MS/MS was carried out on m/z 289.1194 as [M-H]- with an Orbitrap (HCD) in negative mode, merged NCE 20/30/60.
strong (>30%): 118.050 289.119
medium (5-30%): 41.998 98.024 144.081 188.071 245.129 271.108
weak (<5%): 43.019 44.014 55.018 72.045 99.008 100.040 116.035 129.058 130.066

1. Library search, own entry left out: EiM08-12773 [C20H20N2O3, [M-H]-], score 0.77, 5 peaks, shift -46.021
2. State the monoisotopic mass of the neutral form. 290.1267
3. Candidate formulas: C15H18N2O4 (+0.1 ppm), C12H22ClF3O2 (+2.2 ppm), C8H15F5N6 (-4.0 ppm); 15 CHNOPSFCl formulas within 5 ppm
4. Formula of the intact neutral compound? C15H18N2O4
5. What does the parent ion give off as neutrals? CO2 (carbon dioxide) to 245.129
6. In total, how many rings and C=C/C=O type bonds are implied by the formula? 8
7. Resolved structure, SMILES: Cc1cc2ccccc2n1CC(=O)NC(CCO)C(=O)O
